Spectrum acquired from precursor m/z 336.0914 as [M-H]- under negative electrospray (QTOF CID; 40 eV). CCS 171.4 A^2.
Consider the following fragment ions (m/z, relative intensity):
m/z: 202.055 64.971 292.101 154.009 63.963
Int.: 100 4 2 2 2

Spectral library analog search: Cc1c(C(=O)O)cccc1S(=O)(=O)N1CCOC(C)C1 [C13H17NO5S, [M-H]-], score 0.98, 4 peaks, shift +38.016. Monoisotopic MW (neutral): 337.0984. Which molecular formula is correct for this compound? C16H19NO5S. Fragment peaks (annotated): 202.055 C8H12NO3S-, 64.971 HO2S-. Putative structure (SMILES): Cc1ccc(S(=O)(=O)N2CC3C4CCC(O4)C3C2)cc1C(=O)O. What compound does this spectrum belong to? 2-methyl-5-{10-oxa-4-azatricyclo[5.2.1.0,2,6]decane-4-sulfonyl}benzoic acid.
